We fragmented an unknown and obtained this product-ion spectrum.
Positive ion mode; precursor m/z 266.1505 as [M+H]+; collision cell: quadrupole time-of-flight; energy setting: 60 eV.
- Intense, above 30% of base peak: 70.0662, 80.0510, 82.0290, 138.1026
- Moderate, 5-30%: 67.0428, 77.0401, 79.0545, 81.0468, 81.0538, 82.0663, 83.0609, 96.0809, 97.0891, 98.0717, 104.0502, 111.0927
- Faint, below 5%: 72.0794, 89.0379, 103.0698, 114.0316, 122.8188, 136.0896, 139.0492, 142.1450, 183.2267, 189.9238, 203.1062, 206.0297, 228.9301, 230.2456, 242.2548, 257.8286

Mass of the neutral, [M+H]+ basis: 266.1505 - 1.0073 = 265.1432 Da
There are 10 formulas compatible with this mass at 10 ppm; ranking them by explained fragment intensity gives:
C13H19N3O3 +2.2 ppm, 89%
C11H16FN7 -7.2 ppm, 88%
C7H20N7O2P +6.1 ppm, 81%
C11H21F2N3S +3.0 ppm, 70%
C10H20FN3O4 -2.1 ppm, 67%
Flag: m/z 136.0896 has no C11H16FN7-derived formula; C13H19N3O3 gives C7H10N3+.
C13H19N3O3 is favoured by the fragmentation data (+2.2 ppm; RDBE 6).
Peak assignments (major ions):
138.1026 C7H12N3+, loss of C6H8O3
111.0927 C6H11N2+, loss of C7H9NO3
97.0891 C6H11N+, loss of C7H9N2O3
82.0663 C5H8N+, loss of C8H12N2O3
82.0290 C4H4NO+, loss of C9H16N2O2
80.0510 C5H6N+, loss of C8H14N2O3
77.0401 C6H5+, loss of C7H15N3O3
70.0662 C4H8N+, loss of C9H12N2O3; pyrrolinium (proline/pyrrolidine immonium)
67.0428 C4H5N+, loss of C9H15N2O3
The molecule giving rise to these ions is CC(C)(C)c1nn(C2CCN(C3CC3)C2=O)c(=O)o1 (C13H19N3O3).
